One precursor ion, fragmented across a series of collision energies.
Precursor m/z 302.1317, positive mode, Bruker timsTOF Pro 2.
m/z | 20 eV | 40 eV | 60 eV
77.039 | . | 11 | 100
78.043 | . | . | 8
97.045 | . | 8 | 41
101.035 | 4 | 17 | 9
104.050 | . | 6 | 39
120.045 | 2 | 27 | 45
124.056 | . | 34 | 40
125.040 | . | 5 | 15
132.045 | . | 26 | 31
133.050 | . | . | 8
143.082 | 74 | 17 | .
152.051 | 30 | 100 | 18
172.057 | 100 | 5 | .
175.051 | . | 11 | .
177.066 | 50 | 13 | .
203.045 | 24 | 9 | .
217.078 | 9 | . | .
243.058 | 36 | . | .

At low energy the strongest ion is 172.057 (C8H8F2NO+), but at high energy 77.039 (C6H5+) outgrows it.
Identify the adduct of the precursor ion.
[M+H]+
Product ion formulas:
243.058 C10H9F2N2O3+, 203.045 C10H7N2O3+, 177.066 C9H9N2O2+, 172.057 C8H8F2NO+, 143.082 C6H11N2O2+, 132.045 C8H6NO+, 125.040 C7H6FO+, 124.056 C7H7FN+
Deduce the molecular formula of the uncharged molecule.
C13H17F2N3O3
Annotation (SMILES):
CCCNC(=O)NC(=O)CNc1ccccc1OC(F)F
Title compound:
1-(2-{[2-(difluoromethoxy)phenyl]amino}acetyl)-3-propylurea
